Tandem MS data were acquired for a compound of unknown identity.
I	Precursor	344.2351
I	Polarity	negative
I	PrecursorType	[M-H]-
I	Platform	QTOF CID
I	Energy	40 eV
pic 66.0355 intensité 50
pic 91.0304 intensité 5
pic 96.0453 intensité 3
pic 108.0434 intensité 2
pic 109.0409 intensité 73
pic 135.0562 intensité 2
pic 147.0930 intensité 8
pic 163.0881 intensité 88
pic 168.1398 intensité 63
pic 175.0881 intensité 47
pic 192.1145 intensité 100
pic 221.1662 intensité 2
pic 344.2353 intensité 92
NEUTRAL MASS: 345.2416
PRECURSOR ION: C20H30N3O2-
FRAGMENTS: 192.1145 C10H14N3O-, 175.0881 C10H11N2O-, 168.1398 C10H18NO-, 163.0881 C9H11N2O-, 147.0930 C9H11N2-, 109.0409 C5H5N2O-, 91.0304 C5H3N2-, 66.0355 C4H4N-
FORMULA: C20H31N3O2
RDBE: 7
GROUPS: amide, piperidine
SMILES: CC(C)C1CCC(C(=O)N2CCC(NC(=O)c3ccc[nH]3)CC2)CC1
